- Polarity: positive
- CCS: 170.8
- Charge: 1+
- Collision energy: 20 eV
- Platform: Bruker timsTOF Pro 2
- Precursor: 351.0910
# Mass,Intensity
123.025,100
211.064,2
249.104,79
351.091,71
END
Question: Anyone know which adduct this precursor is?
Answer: [M+H]+
Question: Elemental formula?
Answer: C17H16ClFN2O3
Question: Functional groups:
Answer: amide; benzene ring; furan; aryl fluoride; aryl chloride
Question: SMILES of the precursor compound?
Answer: C1CN(C(=O)c2ccc(Cl)o2)CCN(C(=O)c2ccccc2F)C1
